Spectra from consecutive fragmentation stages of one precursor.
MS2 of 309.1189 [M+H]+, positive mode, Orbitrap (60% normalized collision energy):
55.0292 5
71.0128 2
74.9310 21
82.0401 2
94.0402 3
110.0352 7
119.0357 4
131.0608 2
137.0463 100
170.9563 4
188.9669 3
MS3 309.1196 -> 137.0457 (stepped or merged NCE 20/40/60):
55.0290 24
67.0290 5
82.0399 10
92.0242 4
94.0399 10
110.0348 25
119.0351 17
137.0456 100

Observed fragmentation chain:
C13H17N4O5+ -(C8H12O4)-> C5H5N4O+
Formula: C13H16N4O5
Name: 2',3'-O-Isopropylideneinosine
Smiles: CC1(C)OC2C(CO)OC(n3cnc4c(=O)nc[nH]c43)C2O1
